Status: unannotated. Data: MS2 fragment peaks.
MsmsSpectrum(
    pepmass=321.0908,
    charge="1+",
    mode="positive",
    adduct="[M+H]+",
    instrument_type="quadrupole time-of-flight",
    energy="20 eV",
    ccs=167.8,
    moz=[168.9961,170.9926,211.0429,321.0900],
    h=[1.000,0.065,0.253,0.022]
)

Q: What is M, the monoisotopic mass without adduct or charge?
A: 320.0831
Q: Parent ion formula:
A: C15H17N2O4S+
Q: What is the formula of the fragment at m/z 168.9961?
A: C7H5O3S+
Q: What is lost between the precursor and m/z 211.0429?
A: C5H6N2O
Q: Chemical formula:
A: C15H16N2O4S
Q: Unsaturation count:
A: 9
Q: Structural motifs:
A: amide, sulfone, benzene ring, pyridine
Q: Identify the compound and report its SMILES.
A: c1cnc(O)c(NC(=O)c2ccccc2S(=O)(=O)C(C)C)c1
